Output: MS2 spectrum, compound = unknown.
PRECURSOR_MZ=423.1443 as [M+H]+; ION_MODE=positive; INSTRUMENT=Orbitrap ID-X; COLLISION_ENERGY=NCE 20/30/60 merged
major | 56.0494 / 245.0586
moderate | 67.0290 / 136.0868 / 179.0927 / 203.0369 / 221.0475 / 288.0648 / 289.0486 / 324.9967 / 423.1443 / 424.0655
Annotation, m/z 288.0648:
C13H11ClN5O+
Which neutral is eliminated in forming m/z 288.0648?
C7H9N3
What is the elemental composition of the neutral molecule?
C20H19ClN8O
Which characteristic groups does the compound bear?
amide, benzene ring, pyrazole, pyrimidine, aryl chloride
Structural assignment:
Cc1nn(C)c(C)c1C=NNC(=O)c1nc2nc(-c3ccc(Cl)cc3)cc(C)n2n1
